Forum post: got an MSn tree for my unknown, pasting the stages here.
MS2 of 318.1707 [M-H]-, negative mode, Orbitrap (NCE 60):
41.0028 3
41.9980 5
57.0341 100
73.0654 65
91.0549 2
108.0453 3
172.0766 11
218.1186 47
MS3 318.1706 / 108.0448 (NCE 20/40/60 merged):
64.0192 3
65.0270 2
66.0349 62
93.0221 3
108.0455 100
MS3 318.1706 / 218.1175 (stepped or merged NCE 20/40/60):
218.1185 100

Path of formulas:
C18H24NO4-, minus C12H18O3 gives C6H6NO-
C18H24NO4-, minus C5H8O2 gives C13H16NO2-
Chemical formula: C18H25NO4. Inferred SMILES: CC(C)(C)OC(=O)N1CCC(Cc2ccccc2)(C(=O)O)CC1.
